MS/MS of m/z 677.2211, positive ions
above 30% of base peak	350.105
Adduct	[2M+Na]+
Formula	C16H17N5OS
Rdbe	11
Instrument	Bruker timsTOF Pro 2
Collision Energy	40 eV
Ccs	243.5
